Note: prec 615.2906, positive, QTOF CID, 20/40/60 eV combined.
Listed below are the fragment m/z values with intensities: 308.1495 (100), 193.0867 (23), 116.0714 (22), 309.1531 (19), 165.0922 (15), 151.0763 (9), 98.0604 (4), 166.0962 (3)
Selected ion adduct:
[2M+H]+
Identify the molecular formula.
C16H21NO5
Main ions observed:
308.1495 C16H22NO5+; 193.0867 C11H13O3+; 116.0714 C5H10NO2+
What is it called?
1-[3-(3,5-dimethoxyphenyl)propanoyl]pyrrolidine-3-carboxylic acid
Which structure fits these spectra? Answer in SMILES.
COc1cc(CCC(=O)N2CCC(C(=O)O)C2)cc(OC)c1
